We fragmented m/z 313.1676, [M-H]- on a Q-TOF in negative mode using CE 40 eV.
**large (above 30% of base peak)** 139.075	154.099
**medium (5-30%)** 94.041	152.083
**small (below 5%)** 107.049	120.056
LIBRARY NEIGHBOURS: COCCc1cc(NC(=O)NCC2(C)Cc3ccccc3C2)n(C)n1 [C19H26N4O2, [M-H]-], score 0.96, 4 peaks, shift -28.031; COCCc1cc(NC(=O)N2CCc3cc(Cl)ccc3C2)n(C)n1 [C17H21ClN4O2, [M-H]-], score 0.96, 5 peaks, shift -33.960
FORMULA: C17H22N4O2
PRECURSOR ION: C17H21N4O2-
SMILES: COCCc1cc(NC(=O)NC2Cc3ccccc3C2)n(C)n1
